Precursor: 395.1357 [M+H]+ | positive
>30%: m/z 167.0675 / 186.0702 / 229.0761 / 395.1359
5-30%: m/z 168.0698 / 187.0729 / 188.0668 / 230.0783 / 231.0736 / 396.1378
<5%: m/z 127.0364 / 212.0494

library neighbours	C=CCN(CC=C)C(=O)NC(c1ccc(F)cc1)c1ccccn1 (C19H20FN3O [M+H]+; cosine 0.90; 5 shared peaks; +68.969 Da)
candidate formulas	C13H23F5N4S2 (0.0 ppm), C18H20F2N4O2S (+2.3 ppm), C17H22ClF3N2O3 (+3.3 ppm), C12H19FN6O8 (+9.1 ppm), C11H28Cl2N6O3S (-9.2 ppm); 164 CHNOPSFCl formulas within 10 ppm
formula	C18H20F2N4O2S
smiles	O=C(Nc1nnc(C2CCOCC2)s1)NC1(c2c(F)cccc2F)CCC1
instrument	Bruker timsTOF Pro 2
collision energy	20 eV
ccs	191.5
